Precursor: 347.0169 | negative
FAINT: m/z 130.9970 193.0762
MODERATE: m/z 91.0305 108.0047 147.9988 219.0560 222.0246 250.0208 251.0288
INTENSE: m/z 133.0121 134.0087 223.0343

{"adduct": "[M-H]-", "neutral_mass": "348.0238", "candidate_formulas": "C15H12N2O4S2 (+0.9 ppm), C11H12ClF3O7 (+5.2 ppm), C9H7F6N4O2P (+8.9 ppm); 137 CHNOPSFCl formulas within 10 ppm", "formula": "C15H12N2O4S2", "precursor_ion": "C15H11N2O4S2-", "rdbe": "11", "groups": "ester, methoxy, sulfonamide, benzene ring, pyridine, thiophene", "smiles": "O=S(=O)(Nc1cccnc1)c1c(C(=O)OC)sc2ccccc12", "instrument": "Bruker timsTOF Pro 2", "collision_energy": "60 eV", "ccs": "171.8"}
